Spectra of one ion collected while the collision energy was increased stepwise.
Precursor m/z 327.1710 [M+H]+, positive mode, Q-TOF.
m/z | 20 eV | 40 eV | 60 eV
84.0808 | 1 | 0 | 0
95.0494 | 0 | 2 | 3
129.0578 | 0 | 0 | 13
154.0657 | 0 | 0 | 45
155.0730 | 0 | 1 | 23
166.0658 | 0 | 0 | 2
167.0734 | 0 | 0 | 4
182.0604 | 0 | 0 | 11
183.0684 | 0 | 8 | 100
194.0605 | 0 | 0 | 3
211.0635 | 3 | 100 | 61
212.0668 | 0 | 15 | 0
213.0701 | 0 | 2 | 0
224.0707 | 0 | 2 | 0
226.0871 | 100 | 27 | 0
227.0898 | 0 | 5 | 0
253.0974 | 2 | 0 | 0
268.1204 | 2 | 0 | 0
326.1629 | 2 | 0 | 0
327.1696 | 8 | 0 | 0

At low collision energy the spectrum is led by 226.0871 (C14H12NO2+); at high energy, 183.0684 (C12H9NO+) takes over.
1. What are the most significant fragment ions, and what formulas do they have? 226.0871 C14H12NO2+; 211.0635 C13H9NO2+; 183.0684 C12H9NO+; 182.0604 C12H8NO+; 155.0730 C11H9N+; 154.0657 C11H8N+; 129.0578 C9H7N+
2. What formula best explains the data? C19H22N2O3
3. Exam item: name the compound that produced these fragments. N-[3-(hydroxymethyl)cyclobutyl]-2-[(2-methoxyphenyl)amino]benzamide
4. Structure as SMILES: COc1ccccc1Nc1ccccc1C(=O)NC1CC(CO)C1
